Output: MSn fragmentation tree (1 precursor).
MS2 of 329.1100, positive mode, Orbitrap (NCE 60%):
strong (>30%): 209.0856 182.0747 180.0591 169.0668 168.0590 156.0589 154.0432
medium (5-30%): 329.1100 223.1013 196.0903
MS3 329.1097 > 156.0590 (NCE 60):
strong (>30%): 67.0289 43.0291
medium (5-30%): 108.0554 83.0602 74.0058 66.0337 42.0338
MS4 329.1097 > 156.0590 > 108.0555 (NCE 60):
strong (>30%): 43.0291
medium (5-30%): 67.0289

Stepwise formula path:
C13H21N4O2S2+ -(C7H11NO2S)-> C6H10N3S+ -(CH4S)-> C5H6N3+
Question: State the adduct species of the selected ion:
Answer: [M+H]+
Question: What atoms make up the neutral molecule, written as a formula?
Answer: C13H20N4O2S2
Question: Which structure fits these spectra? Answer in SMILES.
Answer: CSc1nc(C)cc(N2CCN(S(=O)(=O)C3CC3)CC2)n1
